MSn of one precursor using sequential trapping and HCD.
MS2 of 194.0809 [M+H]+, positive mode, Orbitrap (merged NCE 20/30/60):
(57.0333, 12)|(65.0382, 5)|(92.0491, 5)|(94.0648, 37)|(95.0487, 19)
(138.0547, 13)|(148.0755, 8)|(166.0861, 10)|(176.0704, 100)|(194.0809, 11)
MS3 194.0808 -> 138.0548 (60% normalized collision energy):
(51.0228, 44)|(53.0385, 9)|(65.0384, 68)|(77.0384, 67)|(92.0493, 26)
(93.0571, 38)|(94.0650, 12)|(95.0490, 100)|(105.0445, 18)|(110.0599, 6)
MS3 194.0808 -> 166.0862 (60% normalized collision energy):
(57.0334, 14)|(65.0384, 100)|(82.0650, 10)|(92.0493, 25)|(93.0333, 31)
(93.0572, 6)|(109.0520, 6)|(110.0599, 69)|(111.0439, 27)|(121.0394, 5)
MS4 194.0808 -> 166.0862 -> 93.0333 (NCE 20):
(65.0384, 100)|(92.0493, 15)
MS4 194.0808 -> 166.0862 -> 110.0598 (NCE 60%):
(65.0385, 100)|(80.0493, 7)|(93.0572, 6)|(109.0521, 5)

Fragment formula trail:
C10H12NO3+ -(C3H4O)-> C7H8NO2+
C10H12NO3+ -(CO)-> C9H12NO2+ -(C3H7NO)-> C6H5O+
C10H12NO3+ -(CO)-> C9H12NO2+ -(C3H4O)-> C6H8NO+
Formula	C10H11NO3
Smiles	CCC(=O)Nc1cccc(C(=O)O)c1
